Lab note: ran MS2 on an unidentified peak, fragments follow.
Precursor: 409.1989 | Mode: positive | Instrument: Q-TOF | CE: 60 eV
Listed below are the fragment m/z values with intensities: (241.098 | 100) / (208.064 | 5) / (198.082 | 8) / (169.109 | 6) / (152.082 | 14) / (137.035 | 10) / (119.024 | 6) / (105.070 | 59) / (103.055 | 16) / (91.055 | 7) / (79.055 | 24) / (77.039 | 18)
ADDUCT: [M+H]+
PRECURSOR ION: C21H25N6O3+
FORMULA: C21H24N6O3
RDBE: 13
SMILES: Cc1ccc(Oc2ccc(NC(=O)N3CCC(c4nc(=O)[nH][nH]4)CC3)cn2)cc1C
